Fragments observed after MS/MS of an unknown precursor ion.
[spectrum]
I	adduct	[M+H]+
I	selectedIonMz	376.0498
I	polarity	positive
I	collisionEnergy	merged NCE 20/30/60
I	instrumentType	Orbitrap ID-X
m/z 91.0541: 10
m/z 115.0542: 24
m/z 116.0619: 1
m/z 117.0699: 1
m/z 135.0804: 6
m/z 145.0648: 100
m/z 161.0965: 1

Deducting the [M+H]+ adduct from the precursor gives 376.0498 - 1.0073 = 375.0425 Da.
5 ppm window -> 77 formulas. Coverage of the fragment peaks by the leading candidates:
C14H14FNO8S +0.3 ppm, 100%
C17H17Cl2F2NS -0.4 ppm, 100%
C19H15Cl2NO3 -1.0 ppm, 100%
Fragment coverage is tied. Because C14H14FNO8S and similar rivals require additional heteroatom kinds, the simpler C19H15Cl2NO3 is chosen (-1.0 ppm; RDBE 12).
Fragment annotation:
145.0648 C10H9O+, loss of C9H7Cl2NO2
135.0804 C9H11O+, loss of C10H5Cl2NO2
115.0542 C9H7+, loss of C10H9Cl2NO3
91.0541 C7H7+, loss of C12H9Cl2NO3; benzyl/tropylium
Solution: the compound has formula C19H15Cl2NO3 and SMILES O=C(CC1(O)C(=O)Nc2c(Cl)ccc(Cl)c21)c1ccc(C2CC2)cc1.
